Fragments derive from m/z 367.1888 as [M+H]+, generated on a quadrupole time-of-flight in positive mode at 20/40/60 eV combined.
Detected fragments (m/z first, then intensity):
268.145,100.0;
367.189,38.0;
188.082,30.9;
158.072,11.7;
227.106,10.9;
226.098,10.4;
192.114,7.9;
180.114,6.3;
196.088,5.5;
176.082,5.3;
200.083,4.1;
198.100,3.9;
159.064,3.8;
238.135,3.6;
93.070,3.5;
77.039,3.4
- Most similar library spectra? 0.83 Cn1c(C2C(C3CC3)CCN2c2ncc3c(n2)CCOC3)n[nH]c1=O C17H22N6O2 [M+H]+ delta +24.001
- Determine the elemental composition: C19H22N6O2
- Which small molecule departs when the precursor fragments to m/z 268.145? C3H5N3O
- Suggested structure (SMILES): Cn1c(C2C(C3CC3)CCN2c2nc3c(cc2C#N)CCOC3)n[nH]c1=O
